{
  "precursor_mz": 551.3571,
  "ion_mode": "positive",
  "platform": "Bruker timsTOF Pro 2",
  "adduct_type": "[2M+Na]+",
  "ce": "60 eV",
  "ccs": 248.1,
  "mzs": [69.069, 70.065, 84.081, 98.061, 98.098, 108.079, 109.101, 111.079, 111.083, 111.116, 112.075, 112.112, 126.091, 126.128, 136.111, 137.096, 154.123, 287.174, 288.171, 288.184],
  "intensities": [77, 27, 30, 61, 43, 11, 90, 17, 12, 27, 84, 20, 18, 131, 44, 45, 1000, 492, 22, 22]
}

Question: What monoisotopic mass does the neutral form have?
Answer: 264.1838
Question: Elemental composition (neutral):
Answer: C15H24N2O2
Question: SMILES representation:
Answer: C(=O)(c1cc(C(C)C)on1)N1CCCCCC1CC
